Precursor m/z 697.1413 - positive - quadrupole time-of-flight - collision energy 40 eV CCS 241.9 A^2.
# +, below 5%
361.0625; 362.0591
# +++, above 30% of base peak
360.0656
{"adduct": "[2M+Na]+", "formula": "C16H17Cl2N3O"}
